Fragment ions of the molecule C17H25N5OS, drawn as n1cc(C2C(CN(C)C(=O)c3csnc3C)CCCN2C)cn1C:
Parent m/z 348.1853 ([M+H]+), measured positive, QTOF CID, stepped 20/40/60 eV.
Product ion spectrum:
348.186/91 [C17H26N5OS+]
330.175/3 [C17H24N5S+]
289.149/3 [C15H21N4S+]
192.150/100 [C11H18N3+]
161.108/8 [C10H13N2+]
149.108/9 [C9H13N2+]
135.092/49 [C8H11N2+]
126.001/66 [C5H4NOS+]
120.068/4 [C7H8N2+]
119.061/4 [C7H7N2+]
110.097/14 [C7H12N+]
108.081/7 [C7H10N+]
96.081/3 [C6H10N+]
95.061/38 [C5H7N2+]
94.066/5 [C6H8N+]
84.975/4
CCS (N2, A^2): 184.9
